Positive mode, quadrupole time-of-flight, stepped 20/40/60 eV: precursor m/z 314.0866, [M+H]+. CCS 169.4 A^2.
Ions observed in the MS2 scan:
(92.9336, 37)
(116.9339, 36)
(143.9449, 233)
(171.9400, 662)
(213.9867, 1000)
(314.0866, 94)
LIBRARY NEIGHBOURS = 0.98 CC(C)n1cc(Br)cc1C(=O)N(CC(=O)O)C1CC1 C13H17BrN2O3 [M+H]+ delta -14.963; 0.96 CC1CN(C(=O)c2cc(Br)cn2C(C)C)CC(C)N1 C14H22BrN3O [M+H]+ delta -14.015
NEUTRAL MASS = 313.0790
FORMULA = C13H20BrN3O
PRECURSOR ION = C13H21BrN3O+
FRAGMENTS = 213.9867 C8H9BrNO+; 171.9400 C5H3BrNO+; 143.9449 C4H3BrN+
SMILES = CC1CNCCN1C(=O)c1cc(Br)cn1C(C)C
NAME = 1-[4-bromo-1-(propan-2-yl)-1H-pyrrole-2-carbonyl]-2-methylpiperazine
